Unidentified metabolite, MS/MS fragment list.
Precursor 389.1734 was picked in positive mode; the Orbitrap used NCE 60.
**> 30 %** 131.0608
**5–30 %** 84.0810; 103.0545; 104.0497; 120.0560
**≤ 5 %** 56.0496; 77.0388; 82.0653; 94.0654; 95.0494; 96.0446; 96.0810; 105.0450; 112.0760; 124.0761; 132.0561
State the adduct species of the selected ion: [M+H]+
Calculated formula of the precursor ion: C21H21N6O2+
Candidate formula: C21H20N6O2
Degree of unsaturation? 15
Please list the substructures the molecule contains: amide, benzene ring, pyridine, piperidine, pyrazole
Assigned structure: c1(C2CCN(C(=O)Cn3ncc4ccccc43)CC2)nc(-c2ccccn2)no1
